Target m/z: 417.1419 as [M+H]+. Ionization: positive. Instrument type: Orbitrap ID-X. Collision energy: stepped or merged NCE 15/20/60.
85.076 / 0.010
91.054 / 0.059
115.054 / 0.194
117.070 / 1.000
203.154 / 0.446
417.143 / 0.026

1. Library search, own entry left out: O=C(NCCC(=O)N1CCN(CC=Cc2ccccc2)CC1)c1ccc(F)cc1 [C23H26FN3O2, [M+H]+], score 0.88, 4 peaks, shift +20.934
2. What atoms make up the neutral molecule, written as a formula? C20H24N4O2S2
3. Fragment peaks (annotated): 203.154 C13H19N2+; 117.070 C9H9+; 115.054 C9H7+
4. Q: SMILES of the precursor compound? NS(=O)(=O)c1ccc(NC(=S)N2CCN(CC=Cc3ccccc3)CC2)cc1
